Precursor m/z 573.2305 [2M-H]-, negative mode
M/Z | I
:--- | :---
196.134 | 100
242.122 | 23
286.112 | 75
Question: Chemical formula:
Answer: C13H21NO4S
Question: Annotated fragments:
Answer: 286.112 C13H20NO4S-, 242.122 C12H20NO2S-, 196.134 C11H18NO2-
Question: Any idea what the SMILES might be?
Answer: O=C(CCC1CCCCO1)NC1(C(=O)O)CCSC1
Question: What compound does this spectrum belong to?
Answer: 3-[3-(oxan-2-yl)propanamido]thiolane-3-carboxylic acid
Question: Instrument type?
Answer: Bruker timsTOF Pro 2
Question: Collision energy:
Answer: 40 eV
Question: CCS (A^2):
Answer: 233.6
